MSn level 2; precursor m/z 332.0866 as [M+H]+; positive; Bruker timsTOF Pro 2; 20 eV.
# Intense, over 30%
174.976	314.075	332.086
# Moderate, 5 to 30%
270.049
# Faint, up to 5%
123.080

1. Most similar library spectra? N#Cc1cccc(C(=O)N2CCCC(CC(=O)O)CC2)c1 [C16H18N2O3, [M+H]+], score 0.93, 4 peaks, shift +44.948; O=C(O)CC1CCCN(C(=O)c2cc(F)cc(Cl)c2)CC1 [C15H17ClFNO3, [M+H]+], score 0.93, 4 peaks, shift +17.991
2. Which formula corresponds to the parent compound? C15H16ClF2NO3
3. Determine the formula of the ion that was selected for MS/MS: C15H17ClF2NO3+
4. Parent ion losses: H2O (water) to 314.075
5. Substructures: carboxylic acid, amide, benzene ring, aryl fluoride, aryl chloride
6. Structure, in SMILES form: OC(=O)CC1CCCN(C(=O)c2cc(F)c(F)cc2Cl)CC1
